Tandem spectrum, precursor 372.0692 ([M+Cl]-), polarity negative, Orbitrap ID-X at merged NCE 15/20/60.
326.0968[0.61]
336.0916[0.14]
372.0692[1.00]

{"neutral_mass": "337.0984", "candidate_formulas": "C15H17FN3O3P (+1.9 ppm), C14H16FN5O2S (-3.2 ppm), C8H21ClFN5O4S (+3.3 ppm), C16H19NO5S (+4.2 ppm); 35 CHNOPSFCl formulas within 5 ppm", "formula": "C16H19NO5S", "precursor_ion": "C16H19ClNO5S-", "rdbe": "8", "smiles": "CC(=O)OC(C)(C)C(=O)NCC(O)(c1ccco1)c1cccs1", "name": "1-((2-(furan-2-yl)-2-hydroxy-2-(thiophen-2-yl)ethyl)amino)-2-methyl-1-oxopropan-2-yl acetate"}
